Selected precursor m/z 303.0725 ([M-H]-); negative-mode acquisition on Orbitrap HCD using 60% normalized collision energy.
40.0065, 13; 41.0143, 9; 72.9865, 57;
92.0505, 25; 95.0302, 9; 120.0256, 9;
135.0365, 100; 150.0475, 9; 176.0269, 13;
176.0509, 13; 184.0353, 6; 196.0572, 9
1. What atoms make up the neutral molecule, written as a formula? C14H13FN4OS
2. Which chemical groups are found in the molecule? aniline nitrogen, urea, benzene ring, aryl fluoride
3. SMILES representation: c1cccc(NC(=O)NNC(=S)Nc2ccc(F)cc2)c1
